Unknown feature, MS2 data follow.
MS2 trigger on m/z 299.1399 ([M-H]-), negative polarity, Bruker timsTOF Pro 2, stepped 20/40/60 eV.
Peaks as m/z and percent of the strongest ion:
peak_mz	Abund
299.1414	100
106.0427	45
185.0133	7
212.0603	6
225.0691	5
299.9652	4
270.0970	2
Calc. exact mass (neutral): 300.1474
What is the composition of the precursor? C17H19N2O3-
Which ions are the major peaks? 225.0691 C13H9N2O2-, 212.0603 C12H8N2O2-, 106.0427 C7H6O-
Any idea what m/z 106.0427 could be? C7H6O-
Neutral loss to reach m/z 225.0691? C4H10O
What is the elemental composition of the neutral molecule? C17H20N2O3
Anyone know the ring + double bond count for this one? 9
Groups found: amide, benzene ring, pyridine
SMILES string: CCOc1cc(C(=O)Nc2ccc(=O)n(CC)c2)ccc1C
